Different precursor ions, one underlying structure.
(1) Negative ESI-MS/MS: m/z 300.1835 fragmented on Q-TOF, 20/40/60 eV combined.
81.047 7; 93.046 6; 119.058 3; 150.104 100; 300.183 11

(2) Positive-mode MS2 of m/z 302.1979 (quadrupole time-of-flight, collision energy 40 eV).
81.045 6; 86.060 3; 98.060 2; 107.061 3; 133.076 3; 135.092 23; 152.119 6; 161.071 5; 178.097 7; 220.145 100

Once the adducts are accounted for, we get 301.1908 from 300.1835 as [M-H]-, 301.1906 from 302.1979 as [M+H]+.
1. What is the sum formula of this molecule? C16H23N5O
2. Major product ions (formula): from the [M-H]- precursor, 150.104 C8H12N3-; 93.046 C5H5N2-; 81.047 C4H5N2-
3. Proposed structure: Cc1nccn1CCCC(=O)N1CCCC(c2ccn[nH]2)C1
